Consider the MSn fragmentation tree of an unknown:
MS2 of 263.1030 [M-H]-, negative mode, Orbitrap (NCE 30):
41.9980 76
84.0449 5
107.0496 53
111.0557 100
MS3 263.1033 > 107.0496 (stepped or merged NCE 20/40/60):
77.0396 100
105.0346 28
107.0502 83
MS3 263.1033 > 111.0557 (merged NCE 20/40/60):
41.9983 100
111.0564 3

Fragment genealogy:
C13H15N2O4- -(C6H8N2O3)-> C7H7O-
C13H15N2O4- -(C8H8O3)-> C5H7N2O-
1. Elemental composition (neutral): C13H16N2O4
2. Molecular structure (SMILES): O=C(O)C1CCCN(C(=O)OCc2ccccc2)N1
